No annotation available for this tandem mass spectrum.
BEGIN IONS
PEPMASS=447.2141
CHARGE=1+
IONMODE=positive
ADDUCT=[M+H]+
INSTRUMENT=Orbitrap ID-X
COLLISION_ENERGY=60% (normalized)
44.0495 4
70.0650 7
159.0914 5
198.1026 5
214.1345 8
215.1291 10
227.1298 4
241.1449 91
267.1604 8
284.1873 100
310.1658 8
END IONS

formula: C24H26N6O3
groups: aniline nitrogen; urea; benzene ring; piperazine; pyrimidine
smiles: Cc1ccc(Nc2nc(C)cc(N3CCN(C(=O)Nc4ccc5c(c4)OCO5)CC3)n2)cc1
name: N-(2H-1,3-BENZODIOXOL-5-YL)-4-{6-METHYL-2-[(4-METHYLPHENYL)AMINO]PYRIMIDIN-4-YL}PIPERAZINE-1-CARBOXAMIDE
